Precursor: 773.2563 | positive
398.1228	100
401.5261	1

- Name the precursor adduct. [2M+Na]+
- Neutral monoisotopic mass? 375.1331
- Predicted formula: C20H17N5O3
- rdbe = 15
- Instrument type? Bruker timsTOF Pro 2
- Collision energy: 40 eV
- CCS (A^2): 281.0
